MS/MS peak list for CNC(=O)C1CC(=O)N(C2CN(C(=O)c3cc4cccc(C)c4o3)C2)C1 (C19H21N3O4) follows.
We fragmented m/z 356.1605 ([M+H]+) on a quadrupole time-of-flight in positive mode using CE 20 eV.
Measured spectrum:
> 30 %: 159.044 [C10H7O2+], 181.097 [C9H13N2O2+], 214.087 [C13H12NO2+], 356.161 [C19H22N3O4+]. 5–30 %: 126.055 [C6H8NO2+], 155.082 [C7H11N2O2+], 169.097 [C8H13N2O2+], 199.108.
Collision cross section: 188.3
